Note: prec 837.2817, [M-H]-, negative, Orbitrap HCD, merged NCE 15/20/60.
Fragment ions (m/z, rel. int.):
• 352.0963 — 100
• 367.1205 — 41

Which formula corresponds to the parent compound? C39H50O20. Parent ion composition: C39H49O20-. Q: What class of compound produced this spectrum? Phenylpropanoids and polyketides / Flavonoids. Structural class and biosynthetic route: Shikimates and Phenylpropanoids; Flavonoids; Flavonols. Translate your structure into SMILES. COc1ccc(-c2oc3c(CC=C(C)C)c(OC4OC(CO)C(O)C(O)C4O)cc(O)c3c(=O)c2OC2OC(C)C(O)C(OC3OC(CO)C(O)C(O)C3O)C2O)cc1. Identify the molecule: Epimedin A1.
